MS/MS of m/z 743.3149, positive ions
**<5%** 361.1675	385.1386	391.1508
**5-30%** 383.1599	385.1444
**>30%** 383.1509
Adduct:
[2M+Na]+
Exact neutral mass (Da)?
360.1620
Elemental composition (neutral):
C18H24N4O2S
Instrument:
Bruker timsTOF Pro 2
Collision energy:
20 eV
CCS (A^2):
265.7
